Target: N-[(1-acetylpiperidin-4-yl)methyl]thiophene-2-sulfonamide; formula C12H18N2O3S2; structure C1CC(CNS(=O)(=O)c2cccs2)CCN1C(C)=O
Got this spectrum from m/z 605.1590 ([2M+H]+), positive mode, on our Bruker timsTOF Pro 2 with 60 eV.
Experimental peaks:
98.096, int 46 = C6H12N+
146.956, int 7 = C4H3O2S2+
261.073, int 100 = C10H17N2O2S2+
303.083, int 33 = C12H19N2O3S2+
Collision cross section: 222.9
